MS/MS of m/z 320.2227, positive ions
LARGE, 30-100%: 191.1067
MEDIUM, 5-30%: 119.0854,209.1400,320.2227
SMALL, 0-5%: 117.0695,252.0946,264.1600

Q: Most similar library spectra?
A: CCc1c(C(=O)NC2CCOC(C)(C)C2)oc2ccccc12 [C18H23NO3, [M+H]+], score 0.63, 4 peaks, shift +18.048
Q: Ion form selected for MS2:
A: [M+H]+
Q: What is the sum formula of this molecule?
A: C19H29NO3
Q: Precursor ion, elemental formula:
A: C19H30NO3+
Q: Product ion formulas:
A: 264.1600 C15H22NO3+, 191.1067 C12H15O2+, 119.0854 C9H11+
Q: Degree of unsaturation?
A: 6
Q: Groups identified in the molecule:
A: secondary amine, benzene ring
Q: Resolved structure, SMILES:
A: C1(c2cc(C)c(CNC3CCOC(C)(C)C3)cc2C)OCCO1
Q: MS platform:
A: Orbitrap ID-X
Q: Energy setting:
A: NCE 20
